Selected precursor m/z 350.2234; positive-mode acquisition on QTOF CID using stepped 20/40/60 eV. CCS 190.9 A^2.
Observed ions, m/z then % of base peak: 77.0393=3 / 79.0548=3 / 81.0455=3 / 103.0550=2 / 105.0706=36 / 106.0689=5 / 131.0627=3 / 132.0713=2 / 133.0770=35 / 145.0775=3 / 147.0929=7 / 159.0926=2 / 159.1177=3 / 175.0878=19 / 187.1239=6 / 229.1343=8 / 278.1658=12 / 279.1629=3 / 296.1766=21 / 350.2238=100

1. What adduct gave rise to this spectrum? [M+H]+
2. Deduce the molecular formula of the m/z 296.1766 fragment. C18H22N3O+
3. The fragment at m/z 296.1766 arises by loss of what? C4H6
4. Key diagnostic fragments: 77.0393 = phenyl
5. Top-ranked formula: C22H27N3O
6. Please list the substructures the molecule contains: amide, benzene ring, pyrazole
7. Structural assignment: Cc1cccc(CNC(=O)C2C3CCC2(c2ccnn2C2CCC2)C3)c1
